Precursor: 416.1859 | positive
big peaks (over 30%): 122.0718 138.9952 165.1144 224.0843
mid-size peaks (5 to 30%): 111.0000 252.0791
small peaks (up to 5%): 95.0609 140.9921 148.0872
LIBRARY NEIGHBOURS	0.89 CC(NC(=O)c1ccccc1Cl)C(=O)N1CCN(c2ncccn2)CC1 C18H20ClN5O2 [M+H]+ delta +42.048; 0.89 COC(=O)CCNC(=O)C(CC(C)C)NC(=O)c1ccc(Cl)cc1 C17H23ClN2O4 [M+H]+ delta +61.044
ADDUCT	[M+H]+
NEUTRAL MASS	415.1775
CANDIDATE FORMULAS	C21H26ClN5O2 (+2.7 ppm), C15H31ClFN5O3S (-8.2 ppm), C13H25ClF3N9O (-8.8 ppm); 111 CHNOPSFCl formulas within 10 ppm
FORMULA	C21H26ClN5O2
FRAGMENTS	252.0791 C13H15ClNO2+; 224.0843 C12H15ClNO+; 165.1144 C8H13N4+; 138.9952 C7H4ClO+; 122.0718 C6H8N3+
NAME	4-chloro-N-{3-methyl-1-oxo-1-[4-(pyrazin-2-yl)piperazin-1-yl]pentan-2-yl}benzamide
SMILES	CCC(C)C(NC(=O)c1ccc(Cl)cc1)C(=O)N1CCN(c2cnccn2)CC1
INSTRUMENT	Bruker timsTOF Pro 2
COLLISION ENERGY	stepped 20/40/60 eV
CCS	194.9
